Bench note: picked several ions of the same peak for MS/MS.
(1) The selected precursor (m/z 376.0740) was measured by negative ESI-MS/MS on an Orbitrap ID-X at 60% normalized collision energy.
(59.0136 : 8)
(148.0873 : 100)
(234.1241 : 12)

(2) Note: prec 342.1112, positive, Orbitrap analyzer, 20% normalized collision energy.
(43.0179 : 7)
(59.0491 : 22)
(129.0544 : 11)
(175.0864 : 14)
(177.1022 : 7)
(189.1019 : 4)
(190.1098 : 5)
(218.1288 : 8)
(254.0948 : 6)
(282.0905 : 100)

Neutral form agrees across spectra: 341.1046 from 376.0740 as [M+Cl]-; 341.1039 from 342.1112 as [M+H]+.
1. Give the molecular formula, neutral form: C14H19N3O5S
2. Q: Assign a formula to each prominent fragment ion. from the [M+H]+ precursor, 282.0905 C12H16N3O3S+, 218.1288 C12H16N3O+, 175.0864 C10H11N2O+, 129.0544 C6H9O3+, 59.0491 C3H7O+
3. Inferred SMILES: CC(=O)OC(C)(C)C(=O)Nc1ccc2c(c1)N(C)S(=O)(=O)N2C
